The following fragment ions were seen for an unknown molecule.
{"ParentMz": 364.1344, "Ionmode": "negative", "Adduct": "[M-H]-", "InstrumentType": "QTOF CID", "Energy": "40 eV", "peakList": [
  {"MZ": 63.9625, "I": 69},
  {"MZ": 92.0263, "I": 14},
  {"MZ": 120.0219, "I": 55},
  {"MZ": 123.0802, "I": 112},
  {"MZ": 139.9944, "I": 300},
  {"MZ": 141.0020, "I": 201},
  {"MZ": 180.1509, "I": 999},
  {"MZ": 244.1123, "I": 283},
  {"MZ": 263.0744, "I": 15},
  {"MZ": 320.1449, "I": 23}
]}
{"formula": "C17H23N3O4S", "smiles": "CC(C)Cn1ncc(NS(=O)(=O)c2cccc(C(=O)O)c2)c1C(C)C", "name": "3-{[1-(2-methylpropyl)-5-(propan-2-yl)-1H-pyrazol-4-yl]sulfamoyl}benzoic acid"}
